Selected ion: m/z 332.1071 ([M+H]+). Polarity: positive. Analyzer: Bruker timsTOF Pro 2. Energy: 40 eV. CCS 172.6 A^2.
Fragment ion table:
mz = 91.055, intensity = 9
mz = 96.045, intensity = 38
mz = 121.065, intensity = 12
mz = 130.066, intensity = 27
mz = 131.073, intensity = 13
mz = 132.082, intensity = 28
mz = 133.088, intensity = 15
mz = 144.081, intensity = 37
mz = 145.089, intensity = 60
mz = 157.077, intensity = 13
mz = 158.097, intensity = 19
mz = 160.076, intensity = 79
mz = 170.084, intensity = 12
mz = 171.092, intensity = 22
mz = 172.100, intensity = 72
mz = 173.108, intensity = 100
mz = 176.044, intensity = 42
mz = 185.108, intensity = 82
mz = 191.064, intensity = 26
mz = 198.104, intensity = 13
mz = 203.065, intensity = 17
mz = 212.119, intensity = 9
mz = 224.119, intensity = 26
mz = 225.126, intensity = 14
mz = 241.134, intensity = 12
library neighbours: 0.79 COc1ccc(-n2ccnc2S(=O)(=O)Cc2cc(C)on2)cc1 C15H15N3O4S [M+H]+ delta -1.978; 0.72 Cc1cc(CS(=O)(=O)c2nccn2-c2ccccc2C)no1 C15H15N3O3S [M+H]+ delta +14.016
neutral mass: 331.0991
formula: C16H17N3O3S
precursor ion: C16H18N3O3S+
fragments: 191.064 C10H11N2S+; 173.108 C11H13N2+; 172.100 C11H12N2+; 171.092 C11H11N2+; 96.045 C5H6NO+
groups: sulfone; benzene ring; imidazole
smiles: O=S(=O)(Cc1cc(C)on1)c1nccn1-c1cc(C)cc(C)c1
